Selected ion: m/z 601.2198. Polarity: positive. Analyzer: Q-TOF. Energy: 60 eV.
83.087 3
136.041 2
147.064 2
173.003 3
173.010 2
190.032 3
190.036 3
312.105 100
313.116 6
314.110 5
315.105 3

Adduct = [2M+Na]+
Neutral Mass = 289.1148
Formula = C13H20FNO3S
Smiles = Cc1cccc(S(=O)(=O)NC(CO)C(C)(C)C)c1F
